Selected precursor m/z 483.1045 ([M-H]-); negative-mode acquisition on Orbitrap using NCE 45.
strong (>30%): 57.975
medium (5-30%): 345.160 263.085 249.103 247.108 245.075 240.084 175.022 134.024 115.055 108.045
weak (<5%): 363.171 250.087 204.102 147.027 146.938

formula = C24H24N2O5S2
smiles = Cc1ccc(C=C2SC(=S)N(CCCCCC(=O)Nc3ccc(C(=O)O)c(O)c3)C2=O)cc1
